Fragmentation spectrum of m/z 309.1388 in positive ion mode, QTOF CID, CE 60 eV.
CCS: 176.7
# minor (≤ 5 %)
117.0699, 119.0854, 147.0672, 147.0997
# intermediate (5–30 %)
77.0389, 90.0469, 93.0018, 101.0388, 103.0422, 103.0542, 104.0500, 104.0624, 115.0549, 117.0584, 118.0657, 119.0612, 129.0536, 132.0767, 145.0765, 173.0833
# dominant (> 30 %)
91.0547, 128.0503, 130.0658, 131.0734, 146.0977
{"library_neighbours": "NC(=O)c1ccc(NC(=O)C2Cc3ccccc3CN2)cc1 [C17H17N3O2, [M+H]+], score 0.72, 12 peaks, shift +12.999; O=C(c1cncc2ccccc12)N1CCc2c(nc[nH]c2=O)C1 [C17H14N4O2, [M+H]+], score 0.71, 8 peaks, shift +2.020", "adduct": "[M+H]+", "formula": "C14H20N4O2S", "precursor_ion": "C14H21N4O2S+", "fragments": "173.0833 C9H9N4+, 119.0854 C9H11+, 104.0624 C8H8+, 103.0542 C8H7+, 101.0388 C8H5+, 93.0018 C2H5O2S+, 91.0547 C7H7+, 77.0389 C6H5+", "diagnostic_ions": "91.0547 = benzyl/tropylium, 77.0389 = phenyl", "smiles": "CCS(=O)(=O)CCn1nnc(-c2ccc(C(C)C)cc2)n1"}
